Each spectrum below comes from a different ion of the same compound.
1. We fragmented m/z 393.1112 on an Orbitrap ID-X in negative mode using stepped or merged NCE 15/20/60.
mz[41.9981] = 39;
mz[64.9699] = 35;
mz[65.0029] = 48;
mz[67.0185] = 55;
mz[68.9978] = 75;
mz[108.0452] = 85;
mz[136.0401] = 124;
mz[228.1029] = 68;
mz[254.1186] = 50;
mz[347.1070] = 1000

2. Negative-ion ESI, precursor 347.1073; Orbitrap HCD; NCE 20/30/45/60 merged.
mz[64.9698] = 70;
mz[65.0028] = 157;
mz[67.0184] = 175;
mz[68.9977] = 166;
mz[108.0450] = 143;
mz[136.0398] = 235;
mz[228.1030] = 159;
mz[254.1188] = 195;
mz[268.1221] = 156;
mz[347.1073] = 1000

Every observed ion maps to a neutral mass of 348.1130 from 393.1112 as [M+HCOO]-; 348.1146 from 347.1073 as [M-H]-.
Q: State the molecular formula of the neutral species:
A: C17H20N2O4S
Q: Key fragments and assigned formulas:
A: from the [M-H]- precursor, 254.1188 C16H16NO2-; 228.1030 C14H14NO2-; 136.0398 C7H6NO2-; 67.0184 C4H3O-; 65.0028 C4HO-
Q: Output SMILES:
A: CNS(=O)(=O)c1cc(C(=O)N2CCC(c3ccccc3C)C2)co1
